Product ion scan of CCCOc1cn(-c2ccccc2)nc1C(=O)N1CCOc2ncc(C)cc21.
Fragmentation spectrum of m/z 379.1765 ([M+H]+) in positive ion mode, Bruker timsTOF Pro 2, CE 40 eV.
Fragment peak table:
ABUNDANT, over 30%: m/z 104.0500 [C7H6N+] / 187.0509 [C10H7N2O2+] / 201.1029 [C12H13N2O+] / 229.0979 [C13H13N2O2+]
LESS ABUNDANT, 5 to 30%: m/z 149.0718 [C8H9N2O+] / 156.0813 / 159.0558 [C9H7N2O+] / 211.0873 [C13H11N2O+]
